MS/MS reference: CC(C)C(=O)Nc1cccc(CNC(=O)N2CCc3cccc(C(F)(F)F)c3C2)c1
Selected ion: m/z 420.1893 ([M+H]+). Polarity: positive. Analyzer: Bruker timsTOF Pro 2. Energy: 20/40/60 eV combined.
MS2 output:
ms2 = {106.0658: 50, 133.0982: 23, 162.0718: 25, 165.0514: 54, 173.0575: 21, 176.1073: 208, 182.0781: 89, 202.0844: 999, 228.0637: 41, 377.1840: 52, 420.1898: 116}
